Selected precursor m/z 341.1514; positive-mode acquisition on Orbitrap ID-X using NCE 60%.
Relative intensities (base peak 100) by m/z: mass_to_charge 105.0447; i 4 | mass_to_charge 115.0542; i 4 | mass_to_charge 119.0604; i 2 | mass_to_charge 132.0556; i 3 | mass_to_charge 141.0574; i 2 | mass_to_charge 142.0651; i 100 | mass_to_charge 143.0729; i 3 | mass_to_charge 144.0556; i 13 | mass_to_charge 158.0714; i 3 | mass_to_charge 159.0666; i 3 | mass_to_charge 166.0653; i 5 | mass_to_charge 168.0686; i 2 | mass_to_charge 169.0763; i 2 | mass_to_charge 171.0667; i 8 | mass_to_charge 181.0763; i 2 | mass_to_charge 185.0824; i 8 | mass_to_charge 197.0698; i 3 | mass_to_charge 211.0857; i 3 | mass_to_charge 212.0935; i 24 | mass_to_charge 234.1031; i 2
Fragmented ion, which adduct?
[M+H]+
Which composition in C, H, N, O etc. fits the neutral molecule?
C20H16N6
Structure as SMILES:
c1ccc2cc(Cc3cnc4ccc(-c5cnn(C)c5)nn34)ccc2n1
Name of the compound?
NVP-BVU972
